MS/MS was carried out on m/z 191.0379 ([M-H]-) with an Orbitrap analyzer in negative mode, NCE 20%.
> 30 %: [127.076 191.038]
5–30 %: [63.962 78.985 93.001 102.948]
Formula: C7H12O4S
Groups: carboxylic acid, sulfone
Smiles: CC1CC(C(=O)O)CCS1(=O)=O
